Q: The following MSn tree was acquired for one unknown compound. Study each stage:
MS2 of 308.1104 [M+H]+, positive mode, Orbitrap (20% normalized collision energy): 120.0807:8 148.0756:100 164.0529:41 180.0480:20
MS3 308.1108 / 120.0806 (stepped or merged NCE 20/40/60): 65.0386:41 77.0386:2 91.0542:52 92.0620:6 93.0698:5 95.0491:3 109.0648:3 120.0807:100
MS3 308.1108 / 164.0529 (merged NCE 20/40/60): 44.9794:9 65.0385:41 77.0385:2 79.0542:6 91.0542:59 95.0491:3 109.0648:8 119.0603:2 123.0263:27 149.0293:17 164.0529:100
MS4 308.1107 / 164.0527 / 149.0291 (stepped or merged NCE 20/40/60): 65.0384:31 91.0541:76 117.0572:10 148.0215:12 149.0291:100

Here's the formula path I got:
C19H18NOS+, minus C11H8OS gives C8H10N+
C19H18NOS+, minus C10H8O gives C9H10NS+, minus CH3 gives C8H7NS+
formula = C19H17NOS
class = Naphthalenes
smiles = Cc1cccc(N(C)C(=S)Oc2ccc3ccccc3c2)c1
name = tolnaftate
